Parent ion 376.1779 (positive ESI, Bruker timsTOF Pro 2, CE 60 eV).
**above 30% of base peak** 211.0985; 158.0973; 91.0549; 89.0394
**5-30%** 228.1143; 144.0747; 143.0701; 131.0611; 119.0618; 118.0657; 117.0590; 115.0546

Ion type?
[M+H]+
State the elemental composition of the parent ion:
C21H22N5O2+
Determine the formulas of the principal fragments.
228.1143 C13H14N3O+, 211.0985 C12H11N4+, 131.0611 C8H7N2+, 119.0618 C7H7N2+, 118.0657 C8H8N+, 117.0590 C8H7N+, 91.0549 C7H7+, 89.0394 C7H5+
Fragment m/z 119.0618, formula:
C7H7N2+
What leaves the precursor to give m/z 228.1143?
C8H8N2O
Diagnostic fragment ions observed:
91.0549 = benzyl/tropylium
Formula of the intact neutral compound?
C21H21N5O2
How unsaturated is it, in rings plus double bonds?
14
Proposed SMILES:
c1cccc(C(C)C)c1-n1nc(C(=O)Nc2cccc3c2C(=O)NC3)nc1C
Which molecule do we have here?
5-methyl-N-(3-oxo-2,3-dihydro-1H-isoindol-4-yl)-1-[2-(propan-2-yl)phenyl]-1H-1,2,4-triazole-3-carboxamide
